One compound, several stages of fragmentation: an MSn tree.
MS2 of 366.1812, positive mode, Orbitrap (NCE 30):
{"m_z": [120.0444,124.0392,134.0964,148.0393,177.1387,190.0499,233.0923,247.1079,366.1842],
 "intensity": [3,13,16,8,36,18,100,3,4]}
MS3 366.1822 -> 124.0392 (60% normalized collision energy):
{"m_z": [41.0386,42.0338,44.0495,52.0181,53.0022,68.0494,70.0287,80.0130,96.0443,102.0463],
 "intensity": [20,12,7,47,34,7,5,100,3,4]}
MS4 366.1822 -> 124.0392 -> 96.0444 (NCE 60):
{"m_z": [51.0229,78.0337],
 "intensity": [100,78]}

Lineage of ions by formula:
C21H24N3O3+ -(C15H18N2O)-> C6H6NO2+ -(CO)-> C5H6NO+
adduct	[M+H]+
formula	C21H23N3O3
smiles	CN1CCN(C(=O)CC2Oc3ccccc3NC2=O)C(c2ccccc2)C1
